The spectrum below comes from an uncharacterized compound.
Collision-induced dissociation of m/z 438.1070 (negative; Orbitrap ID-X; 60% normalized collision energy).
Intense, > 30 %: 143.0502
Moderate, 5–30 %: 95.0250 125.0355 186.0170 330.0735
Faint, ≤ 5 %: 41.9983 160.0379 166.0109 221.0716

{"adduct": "[M-H]-", "formula": "C23H16F3N3O3", "smiles": "O=C(Nc1cccc(C(F)(F)F)c1)c1cccc2cc(Oc3cc(CO)ncn3)ccc12"}
